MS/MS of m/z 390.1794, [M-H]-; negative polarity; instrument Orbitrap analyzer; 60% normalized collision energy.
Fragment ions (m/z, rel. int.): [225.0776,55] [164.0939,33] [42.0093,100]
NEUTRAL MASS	391.1869
FORMULA	C19H21N9O
GROUPS	amide, benzene ring
SMILES	CC1=C(C(=O)Nc2cccc(-c3n[nH]c(C4CC4)n3)c2)C(C)n2nnnc2N1C
